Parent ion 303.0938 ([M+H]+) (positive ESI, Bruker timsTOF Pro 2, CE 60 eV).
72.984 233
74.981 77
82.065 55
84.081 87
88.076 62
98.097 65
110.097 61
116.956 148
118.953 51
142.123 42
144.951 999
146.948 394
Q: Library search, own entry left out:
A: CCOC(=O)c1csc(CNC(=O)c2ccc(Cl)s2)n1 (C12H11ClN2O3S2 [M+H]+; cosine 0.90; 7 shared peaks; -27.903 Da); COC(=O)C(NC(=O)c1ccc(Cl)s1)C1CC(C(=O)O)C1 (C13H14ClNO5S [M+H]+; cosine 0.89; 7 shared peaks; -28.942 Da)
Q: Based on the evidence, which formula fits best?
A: C13H19ClN2O2S
Q: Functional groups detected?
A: amide; methoxy; tertiary amine; piperidine; thiophene; aryl chloride
Q: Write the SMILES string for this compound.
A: COCCN1CCC(NC(=O)c2ccc(Cl)s2)CC1
